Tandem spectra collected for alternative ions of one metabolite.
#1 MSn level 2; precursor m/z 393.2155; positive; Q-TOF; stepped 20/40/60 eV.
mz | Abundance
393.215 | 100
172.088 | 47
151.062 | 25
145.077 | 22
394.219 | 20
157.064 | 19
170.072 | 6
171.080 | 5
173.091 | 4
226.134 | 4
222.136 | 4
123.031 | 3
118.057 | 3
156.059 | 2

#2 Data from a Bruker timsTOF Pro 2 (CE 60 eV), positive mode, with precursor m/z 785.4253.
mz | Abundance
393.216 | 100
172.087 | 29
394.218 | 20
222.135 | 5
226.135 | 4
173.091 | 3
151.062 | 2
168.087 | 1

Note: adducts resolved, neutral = 392.2082 from 393.2155 as [M+H]+, 392.2090 from 785.4253 as [2M+H]+.
FORMULA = C20H24N8O
FRAGMENTS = from the [M+H]+ precursor, 226.134 C14H16N3+; 172.088 C10H10N3+; 170.072 C10H8N3+; 151.062 C6H7N4O+; 145.077 C9H9N2+
SMILES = CC1(C)Cc2c(cnn2-c2ccncc2)CN(C(=O)c2nc3n(n2)CCCN3)C1
